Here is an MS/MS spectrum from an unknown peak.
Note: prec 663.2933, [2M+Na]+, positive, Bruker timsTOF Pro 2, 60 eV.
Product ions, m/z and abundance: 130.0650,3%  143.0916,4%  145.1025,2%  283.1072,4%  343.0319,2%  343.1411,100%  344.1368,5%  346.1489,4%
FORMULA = C20H20N2O2
SMILES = C#CCNC(=O)C1CCN(C(=O)c2cccc3ccccc23)CC1
